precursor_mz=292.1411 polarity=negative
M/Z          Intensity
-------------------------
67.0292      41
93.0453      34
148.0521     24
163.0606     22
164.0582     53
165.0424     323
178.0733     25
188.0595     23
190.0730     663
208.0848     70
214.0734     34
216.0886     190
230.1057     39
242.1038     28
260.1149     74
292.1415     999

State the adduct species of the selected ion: [M-H]-
Which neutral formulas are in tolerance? C13H27NO2S2 (+0.2 ppm), C13H19N5O3 (-1.4 ppm), C11H18F3N5O (+6.9 ppm); 14 CHNOPSFCl formulas within 10 ppm
Empirical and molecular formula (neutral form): C13H19N5O3
For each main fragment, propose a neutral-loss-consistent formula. 260.1149 C12H14N5O2-; 216.0886 C10H10N5O-; 190.0730 C8H8N5O-
What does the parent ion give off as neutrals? CH4O (methanol) to 260.1149
Give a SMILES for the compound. COCCC1COCCN1c1nc2c(cnn2C)c(=O)[nH]1
Instrument: Bruker timsTOF Pro 2
CE: stepped 20/40/60 eV
CCS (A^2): 181.8
